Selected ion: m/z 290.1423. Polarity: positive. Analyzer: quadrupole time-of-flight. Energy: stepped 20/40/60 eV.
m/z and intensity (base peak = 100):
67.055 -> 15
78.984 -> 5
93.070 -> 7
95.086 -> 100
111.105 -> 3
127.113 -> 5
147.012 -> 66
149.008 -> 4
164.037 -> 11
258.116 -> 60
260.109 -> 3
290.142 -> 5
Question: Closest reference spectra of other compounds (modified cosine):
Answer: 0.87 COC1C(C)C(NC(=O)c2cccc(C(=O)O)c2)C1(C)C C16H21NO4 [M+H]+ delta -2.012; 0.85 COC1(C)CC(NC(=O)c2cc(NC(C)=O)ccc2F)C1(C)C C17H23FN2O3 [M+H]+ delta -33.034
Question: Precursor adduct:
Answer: [M+H]+
Question: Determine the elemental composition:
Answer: C13H23NO4S
Question: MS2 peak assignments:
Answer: 258.116 C12H20NO3S+; 164.037 C5H10NO3S+; 147.012 C5H7O3S+; 127.113 C8H15O+; 95.086 C7H11+; 93.070 C7H9+; 78.984 CH3O2S+; 67.055 C5H7+
Question: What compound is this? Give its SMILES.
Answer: C1(C)C(NC(=O)C2(S(C)(=O)=O)CC2)C(C)(C)C1OC
